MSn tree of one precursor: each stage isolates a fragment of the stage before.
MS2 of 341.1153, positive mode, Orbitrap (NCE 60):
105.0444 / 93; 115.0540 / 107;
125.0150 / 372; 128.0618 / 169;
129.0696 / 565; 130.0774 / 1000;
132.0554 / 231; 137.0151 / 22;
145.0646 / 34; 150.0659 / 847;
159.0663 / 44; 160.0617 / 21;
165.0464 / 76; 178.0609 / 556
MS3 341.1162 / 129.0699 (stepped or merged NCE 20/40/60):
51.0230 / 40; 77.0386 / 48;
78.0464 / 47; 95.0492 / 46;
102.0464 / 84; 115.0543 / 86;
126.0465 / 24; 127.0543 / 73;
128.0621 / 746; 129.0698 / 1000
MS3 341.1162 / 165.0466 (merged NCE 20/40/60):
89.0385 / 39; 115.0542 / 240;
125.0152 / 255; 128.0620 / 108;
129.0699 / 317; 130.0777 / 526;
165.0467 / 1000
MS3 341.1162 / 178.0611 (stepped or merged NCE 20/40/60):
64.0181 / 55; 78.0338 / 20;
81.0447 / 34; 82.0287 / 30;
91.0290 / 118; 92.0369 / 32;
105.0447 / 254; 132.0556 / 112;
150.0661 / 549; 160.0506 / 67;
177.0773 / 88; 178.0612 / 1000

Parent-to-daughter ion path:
C18H18ClN4O+, minus C8H9ClN4O gives C10H9+
C18H18ClN4O+, minus C8H8N4O gives C10H10Cl+
Q: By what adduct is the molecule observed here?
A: [M+H]+
Q: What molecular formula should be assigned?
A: C18H17ClN4O
Q: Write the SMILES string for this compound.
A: c1(C2CC(NC(=O)c3ccnc4nc(C)[nH]c34)C2)ccc(Cl)cc1
